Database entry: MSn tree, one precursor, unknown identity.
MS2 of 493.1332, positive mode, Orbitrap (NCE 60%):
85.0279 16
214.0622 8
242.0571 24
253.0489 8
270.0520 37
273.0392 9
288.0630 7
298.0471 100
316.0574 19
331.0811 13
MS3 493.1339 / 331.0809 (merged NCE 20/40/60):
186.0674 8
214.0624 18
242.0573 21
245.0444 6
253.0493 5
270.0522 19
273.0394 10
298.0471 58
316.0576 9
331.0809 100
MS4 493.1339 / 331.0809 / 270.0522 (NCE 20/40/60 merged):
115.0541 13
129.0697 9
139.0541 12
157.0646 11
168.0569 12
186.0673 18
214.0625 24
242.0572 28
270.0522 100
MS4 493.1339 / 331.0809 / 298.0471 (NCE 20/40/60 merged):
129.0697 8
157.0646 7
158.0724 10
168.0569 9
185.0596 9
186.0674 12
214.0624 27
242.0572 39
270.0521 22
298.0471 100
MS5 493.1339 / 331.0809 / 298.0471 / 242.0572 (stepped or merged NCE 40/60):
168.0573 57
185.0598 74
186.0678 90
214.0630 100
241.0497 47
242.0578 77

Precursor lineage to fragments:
C23H25O12+, minus C6H10O5 gives C17H15O7+, minus C2H5O2 gives C15H10O5+
C23H25O12+, minus C6H10O5 gives C17H15O7+, minus CH5O gives C16H10O6+, minus C2O2 gives C14H10O4+
{"adduct": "[M+H]+", "formula": "C23H24O12", "class": "Anthracenes", "smiles": "COc1c(OC2OC(CO)C(O)C(O)C2O)cc2c(c1O)C(=O)c1c(cc(C)c(O)c1OC)C2=O", "name": "3-(beta-D-Glucopyranosyloxy)-1,7-dihydroxy-2,8-dimethoxy-6-methyl-9,10-anthracenedione", "main_genus": "Senna"}
